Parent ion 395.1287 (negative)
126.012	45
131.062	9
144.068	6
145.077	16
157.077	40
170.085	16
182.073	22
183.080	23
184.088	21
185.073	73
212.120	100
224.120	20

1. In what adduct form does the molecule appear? [M-H]-
2. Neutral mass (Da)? 396.1353
3. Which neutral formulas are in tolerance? C21H21ClN4O2 (+1.7 ppm), C10H27F2N6O2PS2 (+4.3 ppm), C11H24F3N4O6P (-6.5 ppm); 161 CHNOPSFCl formulas within 10 ppm
4. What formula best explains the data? C21H21ClN4O2
5. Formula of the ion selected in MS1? C21H20ClN4O2-
6. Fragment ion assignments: 212.120 C13H14N3-; 185.073 C11H9N2O-; 182.073 C11H8N3-; 157.077 C10H9N2-; 126.012 C6H5ClN-
7. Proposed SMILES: Cc1cccc2[nH]c(CCC(=O)NC3CCN(c4cccc(Cl)c4)C3=O)nc12
8. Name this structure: N-[1-(3-chlorophenyl)-2-oxopyrrolidin-3-yl]-3-(4-methyl-1H-1,3-benzodiazol-2-yl)propanamide
9. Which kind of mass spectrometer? Bruker timsTOF Pro 2
10. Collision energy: 40 eV
11. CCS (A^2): 188.2
